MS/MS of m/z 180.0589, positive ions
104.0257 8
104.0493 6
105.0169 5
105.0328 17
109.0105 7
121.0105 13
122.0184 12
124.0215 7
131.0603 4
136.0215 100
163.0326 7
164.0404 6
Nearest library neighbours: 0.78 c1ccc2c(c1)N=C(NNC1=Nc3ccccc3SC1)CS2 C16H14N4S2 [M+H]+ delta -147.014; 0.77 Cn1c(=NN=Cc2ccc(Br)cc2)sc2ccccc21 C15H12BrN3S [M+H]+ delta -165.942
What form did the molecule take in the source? [M+H]+
Provide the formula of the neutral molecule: C8H9N3S
What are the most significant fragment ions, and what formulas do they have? 164.0404 C8H8N2S+, 163.0326 C8H7N2S+
Equivalents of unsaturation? 6
Functional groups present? benzene ring, thiazole
2D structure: c1cccc2sc(=NN)n(C)c12
Known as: Besthorn's hydrazone
Instrument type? Orbitrap ID-X
CE: NCE 60
